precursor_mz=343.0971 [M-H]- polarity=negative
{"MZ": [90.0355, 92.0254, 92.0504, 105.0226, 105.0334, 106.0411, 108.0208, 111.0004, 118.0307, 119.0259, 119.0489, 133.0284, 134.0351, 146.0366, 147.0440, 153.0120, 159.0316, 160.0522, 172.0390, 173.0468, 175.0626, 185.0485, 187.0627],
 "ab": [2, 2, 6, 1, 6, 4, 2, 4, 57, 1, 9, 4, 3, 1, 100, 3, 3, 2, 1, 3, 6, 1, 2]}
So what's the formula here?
C17H17ClN4O2
Fragment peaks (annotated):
175.0626 C8H7N4O-; 119.0489 C8H7O-; 105.0334 C7H5O-
Putative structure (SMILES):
O=c1cc(CN2CCOC(c3ccc(Cl)cc3)C2)[nH]c2ccnn12
MS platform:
Bruker timsTOF Pro 2
CE:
60 eV
Collision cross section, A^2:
187.1
